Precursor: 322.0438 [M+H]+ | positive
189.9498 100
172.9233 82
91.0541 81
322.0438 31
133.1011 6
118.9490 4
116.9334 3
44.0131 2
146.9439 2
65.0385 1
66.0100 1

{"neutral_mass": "321.0364", "formula": "C15H16BrNO2", "fragments": "189.9498 C5H5BrNO2+; 172.9233 C5H2BrO2+; 91.0541 C7H7+", "smiles": "c1cc(Br)oc1C(=O)NC(C)CCc1ccccc1", "instrument": "Orbitrap ID-X", "collision_energy": "merged NCE 20/30/60"}
